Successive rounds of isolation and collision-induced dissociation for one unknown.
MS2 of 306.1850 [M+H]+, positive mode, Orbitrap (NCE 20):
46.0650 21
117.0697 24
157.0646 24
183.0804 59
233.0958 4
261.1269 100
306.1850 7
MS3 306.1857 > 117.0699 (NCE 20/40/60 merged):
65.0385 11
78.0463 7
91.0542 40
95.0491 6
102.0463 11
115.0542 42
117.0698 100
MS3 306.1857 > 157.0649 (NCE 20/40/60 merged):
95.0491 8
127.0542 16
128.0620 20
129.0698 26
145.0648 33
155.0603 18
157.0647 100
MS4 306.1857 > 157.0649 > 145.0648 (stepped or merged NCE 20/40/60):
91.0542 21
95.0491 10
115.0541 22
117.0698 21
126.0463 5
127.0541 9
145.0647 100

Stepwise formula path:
C21H24NO+ -(C12H15NO)-> C9H9+
C21H24NO+ -(C10H15N)-> C11H9O+ -(C)-> C10H9O+
Formula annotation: C21H23NO. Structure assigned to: Dapoxetine. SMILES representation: CN(C)C(CCOc1cccc2ccccc12)c1ccccc1.
